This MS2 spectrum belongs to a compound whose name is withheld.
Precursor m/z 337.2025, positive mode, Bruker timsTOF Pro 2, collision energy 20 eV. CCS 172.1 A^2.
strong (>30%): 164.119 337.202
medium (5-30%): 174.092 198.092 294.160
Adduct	[M+H]+
Neutral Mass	336.1950
Precursor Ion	C20H25N4O+
Fragments	294.160 C18H20N3O+, 174.092 C11H12NO+, 164.119 C9H14N3+
Formula	C20H24N4O
Rdbe	11
Groups	secondary amine; benzene ring; pyrrolidine; furan; pyrimidine
Smiles	Cc1c(C(C)NCc2cnc(N3CCCC3)nc2)oc2ccccc12
Name	[1-(3-methyl-1-benzofuran-2-yl)ethyl]({[2-(pyrrolidin-1-yl)pyrimidin-5-yl]methyl})amine
